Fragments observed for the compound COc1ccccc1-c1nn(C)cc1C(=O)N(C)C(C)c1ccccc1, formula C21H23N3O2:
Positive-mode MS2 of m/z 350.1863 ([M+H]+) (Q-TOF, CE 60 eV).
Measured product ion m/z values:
(77.038; 11) [C6H5+]
(79.054; 10) [C6H7+]
(103.054; 14) [C8H7+]
(105.070; 45) [C8H9+]
(118.065; 4) [C8H8N+]
(146.061; 4) [C9H8NO+]
(146.083; 4) [C9H10N2+]
(172.064; 11) [C10H8N2O+]
(174.080; 21) [C10H10N2O+]
(199.051; 6) [C11H7N2O2+]
(200.059; 100) [C11H8N2O2+]
(215.082; 5) [C12H11N2O2+]
